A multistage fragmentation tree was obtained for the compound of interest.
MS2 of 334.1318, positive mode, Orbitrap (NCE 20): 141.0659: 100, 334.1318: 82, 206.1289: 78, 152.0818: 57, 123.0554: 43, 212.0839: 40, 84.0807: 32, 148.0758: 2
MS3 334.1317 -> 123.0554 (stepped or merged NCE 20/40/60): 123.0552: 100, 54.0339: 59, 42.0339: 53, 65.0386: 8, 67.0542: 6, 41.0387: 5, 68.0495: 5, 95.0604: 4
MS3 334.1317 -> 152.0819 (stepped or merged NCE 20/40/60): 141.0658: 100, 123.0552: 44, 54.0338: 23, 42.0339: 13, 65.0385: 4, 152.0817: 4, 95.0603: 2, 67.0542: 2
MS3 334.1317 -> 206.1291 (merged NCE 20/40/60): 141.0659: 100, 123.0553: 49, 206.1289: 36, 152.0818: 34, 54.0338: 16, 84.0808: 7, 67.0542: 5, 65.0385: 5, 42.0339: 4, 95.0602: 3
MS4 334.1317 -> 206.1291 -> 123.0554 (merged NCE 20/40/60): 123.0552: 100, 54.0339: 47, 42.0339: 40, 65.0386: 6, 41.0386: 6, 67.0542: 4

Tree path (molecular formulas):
C17H21ClN3O2+ -(C11H14ClNO)-> C6H7N2O+
C17H21ClN3O2+ -(C10H11ClO)-> C7H10N3O+
C17H21ClN3O2+ -(C6H5ClO)-> C11H16N3O+ -(C5H9N)-> C6H7N2O+
1. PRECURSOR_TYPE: [M+H]+
2. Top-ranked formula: C17H20ClN3O2
3. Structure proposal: c1cccc(Cl)c1OC1CCN(C(=O)c2n[nH]c(C)c2C)CC1
